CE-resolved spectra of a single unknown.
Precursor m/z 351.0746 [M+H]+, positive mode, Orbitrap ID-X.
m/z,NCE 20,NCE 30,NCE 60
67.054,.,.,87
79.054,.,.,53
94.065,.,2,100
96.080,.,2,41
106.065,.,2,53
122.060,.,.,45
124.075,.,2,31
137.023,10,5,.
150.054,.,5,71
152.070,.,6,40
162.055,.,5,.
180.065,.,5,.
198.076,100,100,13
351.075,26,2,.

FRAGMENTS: 152.070 C8H10NO2+, 150.054 C8H8NO2+, 124.075 C7H10NO+, 122.060 C7H8NO+, 106.065 C7H8N+, 96.080 C6H10N+, 94.065 C6H8N+, 79.054 C6H7+
FORMULA: C16H15ClN2O5
SMILES: O=C(Nc1cc2c(cc1Cl)OCO2)c1coc(C2CCOCC2)n1
